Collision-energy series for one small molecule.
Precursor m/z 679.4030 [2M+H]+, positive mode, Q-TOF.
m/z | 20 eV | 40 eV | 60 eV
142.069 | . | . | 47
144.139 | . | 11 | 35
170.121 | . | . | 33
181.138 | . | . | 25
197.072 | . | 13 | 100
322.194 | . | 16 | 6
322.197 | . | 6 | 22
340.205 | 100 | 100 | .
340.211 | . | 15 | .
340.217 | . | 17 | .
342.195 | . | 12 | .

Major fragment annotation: 340.205 C17H30N3O2S+, 322.194 C17H28N3OS+, 170.121 C9H16NO2+, 144.139 C8H18NO+, 142.069 C7H12NS+. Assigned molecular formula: C17H29N3O2S. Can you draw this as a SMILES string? C(NC(=O)N(C)CC1CCCCC1O)c1cnc(CC(C)C)s1.
